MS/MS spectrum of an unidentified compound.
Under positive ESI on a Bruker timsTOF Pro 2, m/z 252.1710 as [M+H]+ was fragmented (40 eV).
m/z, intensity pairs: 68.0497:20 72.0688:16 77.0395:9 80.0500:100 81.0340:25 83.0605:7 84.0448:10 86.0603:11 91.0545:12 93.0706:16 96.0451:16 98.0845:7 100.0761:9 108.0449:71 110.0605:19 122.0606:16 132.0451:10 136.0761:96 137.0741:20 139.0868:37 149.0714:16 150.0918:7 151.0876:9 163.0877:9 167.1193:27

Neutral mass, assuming [M+H]+: 252.1710 - 1.0073 = 251.1637 Da.
Within 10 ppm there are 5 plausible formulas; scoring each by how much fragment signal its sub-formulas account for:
C13H21N3O2 +1.4 ppm, 95%
C10H22FN3O3 -3.2 ppm, 16%
C8H22ClN7 +4.8 ppm, 43%
C11H26NO3P -5.2 ppm, 14%
C12H26ClNO2 -5.9 ppm, 6%
Under C13H21N3O2, m/z 167.1193 reads as C9H15N2O+; under C8H22ClN7 it has no valid formula.
The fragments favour C13H21N3O2 (+1.4 ppm; RDBE 5).
What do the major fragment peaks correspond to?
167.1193 C9H15N2O+, loss of C4H7NO
139.0868 C7H11N2O+, loss of C6H11NO
136.0761 C8H10NO+, loss of C5H12N2O
108.0449 C6H6NO+, loss of C7H16N2O
80.0500 C5H6N+, loss of C8H16N2O2
Rough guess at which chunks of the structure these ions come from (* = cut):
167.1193 *N(C)Cc1cccc(OCC)n1
139.0868 *Oc1cccc(CN(*)C)n1
136.0761 *Cc1cccc(OCC)n1
80.0500 *c1cccc(*)n1
The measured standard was (3S,4S)-4-{[(6-ethoxypyridin-2-yl)methyl](methyl)amino}pyrrolidin-3-ol (C13H21N3O2), SMILES CCOc1cccc(CN(C)C2CNCC2O)n1.
